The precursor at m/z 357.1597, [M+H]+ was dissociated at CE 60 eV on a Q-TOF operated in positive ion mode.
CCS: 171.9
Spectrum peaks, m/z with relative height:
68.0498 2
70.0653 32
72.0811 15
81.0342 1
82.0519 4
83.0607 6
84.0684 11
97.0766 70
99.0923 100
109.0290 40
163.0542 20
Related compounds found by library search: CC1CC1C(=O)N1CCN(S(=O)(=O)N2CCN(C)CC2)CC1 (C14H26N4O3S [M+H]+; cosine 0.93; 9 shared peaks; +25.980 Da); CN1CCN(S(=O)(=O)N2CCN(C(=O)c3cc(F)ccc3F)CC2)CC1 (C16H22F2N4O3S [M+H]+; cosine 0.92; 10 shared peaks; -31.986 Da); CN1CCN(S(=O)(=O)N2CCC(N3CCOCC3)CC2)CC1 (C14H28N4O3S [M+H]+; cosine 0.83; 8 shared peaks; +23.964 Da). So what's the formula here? C15H24N4O4S. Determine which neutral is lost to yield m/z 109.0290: C9H20N4O2S. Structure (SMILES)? Cc1ccoc1C(=O)N1CCN(S(=O)(=O)N2CCN(C)CC2)CC1.
